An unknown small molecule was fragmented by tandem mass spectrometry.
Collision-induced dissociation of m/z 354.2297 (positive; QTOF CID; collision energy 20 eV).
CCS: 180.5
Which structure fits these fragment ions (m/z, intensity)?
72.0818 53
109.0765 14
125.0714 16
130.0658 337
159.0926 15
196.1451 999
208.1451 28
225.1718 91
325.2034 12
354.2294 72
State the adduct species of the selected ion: [M+H]+. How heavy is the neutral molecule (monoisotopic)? 353.2216. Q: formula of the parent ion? C20H28N5O+. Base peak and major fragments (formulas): 225.1718 C11H21N4O+, 196.1451 C10H18N3O+, 130.0658 C9H8N+, 72.0818 C4H10N+. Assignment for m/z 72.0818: C4H10N+. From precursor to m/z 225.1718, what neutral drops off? C9H7N. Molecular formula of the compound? C20H27N5O. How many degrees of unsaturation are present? 10. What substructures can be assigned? secondary amine; tertiary amine; benzene ring; indole; morpholine; pyrazole. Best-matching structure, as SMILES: CCN1CCOC(CNCc2cccc3cc[nH]c23)C1c1cnn(C)c1. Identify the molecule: {[(2S,3S)-4-ethyl-3-(1-methyl-1H-pyrazol-4-yl)morpholin-2-yl]methyl}[(1H-indol-7-yl)methyl]amine.
